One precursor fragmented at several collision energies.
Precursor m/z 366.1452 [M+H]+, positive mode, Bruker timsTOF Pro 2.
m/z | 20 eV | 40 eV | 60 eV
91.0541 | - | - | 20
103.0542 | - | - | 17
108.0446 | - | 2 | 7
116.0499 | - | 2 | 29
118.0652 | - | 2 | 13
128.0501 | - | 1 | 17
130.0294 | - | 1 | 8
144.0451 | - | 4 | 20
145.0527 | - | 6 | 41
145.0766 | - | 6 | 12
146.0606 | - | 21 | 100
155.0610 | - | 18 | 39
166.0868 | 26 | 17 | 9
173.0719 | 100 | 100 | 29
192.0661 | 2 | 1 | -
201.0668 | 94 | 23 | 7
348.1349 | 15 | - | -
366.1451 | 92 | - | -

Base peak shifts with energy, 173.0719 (C10H9N2O+) first, then 146.0606 (C9H8NO+) at the top of the ramp.
Elemental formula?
C20H19N3O4
Putative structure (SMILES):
Cn1nc(CC(=O)Nc2ccc3c(c2)OCCCO3)c2ccccc2c1=O
Compound:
N-(3,4-dihydro-2H-1,5-benzodioxepin-7-yl)-2-(3-methyl-4-oxo-3,4-dihydrophthalazin-1-yl)acetamide
